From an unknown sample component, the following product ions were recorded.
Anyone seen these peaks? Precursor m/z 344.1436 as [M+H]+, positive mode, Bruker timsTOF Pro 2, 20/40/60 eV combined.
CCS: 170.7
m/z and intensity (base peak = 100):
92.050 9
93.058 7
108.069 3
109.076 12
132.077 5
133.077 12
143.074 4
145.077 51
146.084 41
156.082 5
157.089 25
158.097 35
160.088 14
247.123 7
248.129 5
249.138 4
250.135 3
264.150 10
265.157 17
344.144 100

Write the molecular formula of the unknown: C18H21N3O2S
Elucidated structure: c1(C)ccc2ncc(CNc3cccc(CS(C)(=O)=O)c3C)n2c1
